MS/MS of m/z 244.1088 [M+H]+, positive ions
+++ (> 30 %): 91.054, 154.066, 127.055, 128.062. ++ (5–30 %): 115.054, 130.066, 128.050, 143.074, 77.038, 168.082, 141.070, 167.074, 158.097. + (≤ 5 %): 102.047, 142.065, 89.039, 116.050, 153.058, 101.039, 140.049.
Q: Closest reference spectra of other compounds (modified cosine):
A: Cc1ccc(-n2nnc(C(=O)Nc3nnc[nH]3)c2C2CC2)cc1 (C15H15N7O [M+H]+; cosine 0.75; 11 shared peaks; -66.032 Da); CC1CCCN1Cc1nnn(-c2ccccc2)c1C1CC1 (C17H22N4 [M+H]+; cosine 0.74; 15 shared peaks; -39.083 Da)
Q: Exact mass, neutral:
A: 243.1008
Q: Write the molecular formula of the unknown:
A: C13H13N3O2
Q: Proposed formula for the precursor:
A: C13H14N3O2+
Q: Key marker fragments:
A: 77.038 = phenyl
Q: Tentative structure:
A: Cc1ccc(-n2nnc(C(=O)O)c2C2CC2)cc1
Q: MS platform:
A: Bruker timsTOF Pro 2
Q: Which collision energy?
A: 60 eV
Q: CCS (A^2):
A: 154.2
